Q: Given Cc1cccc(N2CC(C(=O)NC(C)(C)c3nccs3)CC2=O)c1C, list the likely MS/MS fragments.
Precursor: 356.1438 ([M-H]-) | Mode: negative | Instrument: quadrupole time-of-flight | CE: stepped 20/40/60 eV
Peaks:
m/z, Intensity, Annotation
83.991, 0.20, C3H2NS-
202.087, 0.03, C12H12NO2-
208.031, 0.02, C9H8N2O2S-
223.055, 0.97, C10H11N2O2S-
356.144, 1.00, C19H22N3O2S-
Collision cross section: 191.6
